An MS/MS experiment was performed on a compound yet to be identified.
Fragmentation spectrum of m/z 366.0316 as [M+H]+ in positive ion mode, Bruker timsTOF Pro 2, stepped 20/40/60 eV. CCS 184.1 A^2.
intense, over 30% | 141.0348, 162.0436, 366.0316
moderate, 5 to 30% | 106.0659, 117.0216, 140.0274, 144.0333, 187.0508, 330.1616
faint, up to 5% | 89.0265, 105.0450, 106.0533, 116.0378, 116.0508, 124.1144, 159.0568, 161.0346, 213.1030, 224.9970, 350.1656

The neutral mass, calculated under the [M+H]+ assumption, is 366.0316 - 1.0073 = 365.0243 Da.
Only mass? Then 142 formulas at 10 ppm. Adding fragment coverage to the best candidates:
C15H10Cl2FN5O -0.9 ppm, 92%
C15H12ClN3O4S +1.7 ppm, 92%
C13H11N5O4S2 -2.5 ppm, 92%
The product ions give C15H12ClN3O4S and C13H11N5O4S2 the same support; formula: C15H12ClN3O4S (+1.7 ppm, RDBE 11).
With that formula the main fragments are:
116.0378 C7H4N2+, loss of C8H9ClNO4S
106.0659 C7H8N+, loss of C8H5ClN2O4S
Cleavage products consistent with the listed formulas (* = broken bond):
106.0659 *Nc1ccc(C)c(*)c1
These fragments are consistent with N-(3-chloro-4-methylphenyl)-2,3-dioxo-1,2,3,4-tetrahydroquinoxaline-6-sulfonamide, C15H12ClN3O4S (Cc1ccc(NS(=O)(=O)c2ccc3[nH]c(=O)c(=O)[nH]c3c2)cc1Cl).
